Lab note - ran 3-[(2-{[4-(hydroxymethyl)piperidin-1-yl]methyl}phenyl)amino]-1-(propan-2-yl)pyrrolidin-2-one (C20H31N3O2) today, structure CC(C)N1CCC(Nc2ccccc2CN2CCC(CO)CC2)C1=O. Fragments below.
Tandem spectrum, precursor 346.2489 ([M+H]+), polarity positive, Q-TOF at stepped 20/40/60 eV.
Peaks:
>30%: m/z 231.150 [C14H19N2O+] 132.081 [C9H10N+]
5-30%: m/z 144.081 [C10H10N+] 346.250 [C20H32N3O2+] 189.103 [C11H13N2O+] 240.113 117.058 [C8H7N+] 82.029 [C4H4NO+]
CCS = 184.1
